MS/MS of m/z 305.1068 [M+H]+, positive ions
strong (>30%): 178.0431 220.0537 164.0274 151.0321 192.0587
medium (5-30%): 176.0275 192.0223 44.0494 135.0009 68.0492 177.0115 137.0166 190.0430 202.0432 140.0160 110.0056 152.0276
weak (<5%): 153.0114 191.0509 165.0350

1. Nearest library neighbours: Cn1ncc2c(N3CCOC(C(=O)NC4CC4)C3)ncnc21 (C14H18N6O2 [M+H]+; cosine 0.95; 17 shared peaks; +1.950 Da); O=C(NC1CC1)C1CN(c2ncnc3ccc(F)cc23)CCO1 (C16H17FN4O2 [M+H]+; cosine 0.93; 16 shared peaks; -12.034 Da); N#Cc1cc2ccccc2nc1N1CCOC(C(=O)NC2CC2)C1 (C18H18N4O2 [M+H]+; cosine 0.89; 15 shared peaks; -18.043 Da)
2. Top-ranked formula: C14H16N4O2S
3. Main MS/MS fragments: 220.0537 C10H10N3OS+; 178.0431 C8H8N3S+; 164.0274 C7H6N3S+
4. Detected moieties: amide, morpholine, thiophene, pyrimidine
5. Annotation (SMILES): O=C(NC1CC1)C1CN(c2ncnc3sccc23)CCO1
6. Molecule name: N-cyclopropyl-4-{thieno[2,3-d]pyrimidin-4-yl}morpholine-2-carboxamide
7. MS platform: Orbitrap ID-X
8. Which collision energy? NCE 60
